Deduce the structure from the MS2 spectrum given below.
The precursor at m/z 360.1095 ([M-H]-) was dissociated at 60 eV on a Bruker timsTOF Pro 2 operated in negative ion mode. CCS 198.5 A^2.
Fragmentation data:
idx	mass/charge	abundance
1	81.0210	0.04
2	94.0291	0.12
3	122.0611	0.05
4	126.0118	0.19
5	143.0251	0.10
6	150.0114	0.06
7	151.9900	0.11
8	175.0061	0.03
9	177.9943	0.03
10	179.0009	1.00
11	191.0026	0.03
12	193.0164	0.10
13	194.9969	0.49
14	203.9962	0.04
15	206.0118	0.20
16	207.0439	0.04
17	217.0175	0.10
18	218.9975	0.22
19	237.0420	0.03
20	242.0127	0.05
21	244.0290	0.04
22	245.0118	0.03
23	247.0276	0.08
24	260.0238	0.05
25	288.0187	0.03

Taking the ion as [M-H]-, the neutral mass is 360.1095 + 1.0073 = 361.1168 Da.
formula_candidates=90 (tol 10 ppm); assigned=C18H20ClN3O3; error=-7.0 ppm; rdbe=10
Assigned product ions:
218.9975 C10H4ClN2O2-, loss of C8H15NO
217.0175 C11H6ClN2O-, loss of C7H13NO2
194.9969 C8H4ClN2O2-, loss of C10H15NO
179.0009 C8H4ClN2O-, loss of C10H15NO2
151.9900 C7H3ClNO-, loss of C11H16N2O2
126.0118 C6H5ClN-, loss of C12H14N2O3
94.0291 C5H4NO-, loss of C13H15ClN2O2
Bond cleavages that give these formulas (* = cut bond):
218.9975 *c1nc(C(=O)Nc2cc(Cl)ccc2*)co1
194.9969 *NC(=O)c1ccc(Cl)cc1NC(*)=O
126.0118 *Nc1cc(Cl)ccc1*
The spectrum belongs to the C18H20ClN3O3 compound c1(Cl)ccc(C(=O)NC(C)C)c(NC(=O)c2coc(C3CCC3)n2)c1.
